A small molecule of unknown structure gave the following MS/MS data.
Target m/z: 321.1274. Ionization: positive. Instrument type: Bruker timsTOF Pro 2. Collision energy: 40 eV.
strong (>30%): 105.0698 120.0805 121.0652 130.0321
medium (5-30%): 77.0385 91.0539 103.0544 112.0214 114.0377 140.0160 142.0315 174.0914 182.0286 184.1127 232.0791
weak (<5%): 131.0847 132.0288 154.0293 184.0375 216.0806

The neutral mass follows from [M+H]+ as 321.1274 - 1.0073 = 320.1201 Da.
A 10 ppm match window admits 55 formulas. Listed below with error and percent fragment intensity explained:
C16H20N2O3S +2.1 ppm, 98%
C11H21ClN6OS +4.7 ppm, 95%
C10H21N6O2PS +5.3 ppm, 98%
Tie-break: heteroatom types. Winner C16H20N2O3S (+2.1 ppm, RDBE 8); runner-up C10H21N6O2PS needs more element kinds.
Taking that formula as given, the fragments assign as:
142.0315 C6H8NOS+, loss of C10H13NO2
140.0160 C6H6NOS+, loss of C10H15NO2
130.0321 C5H8NOS+, loss of C11H13NO2
121.0652 C8H9O+, loss of C8H12N2O2S
120.0805 C8H10N+, loss of C8H11NO3S
114.0377 C5H8NS+, loss of C11H13NO3
112.0214 C5H6NS+, loss of C11H15NO3
105.0698 C8H9+, loss of C8H12N2O3S
77.0385 C6H5+, loss of C10H16N2O3S; phenyl
Here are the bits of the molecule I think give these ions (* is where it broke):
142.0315 *Cn1c(C)c(C)sc1=O
140.0160 *Cn1c(C)c(C)sc1=O
130.0321 *n1c(C)c(C)sc1=O
121.0652 *Cc1cccc(CO)c1
Structure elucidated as Cc1sc(=O)n(CCC(=O)NCc2cccc(CO)c2)c1C; its formula is C16H20N2O3S.
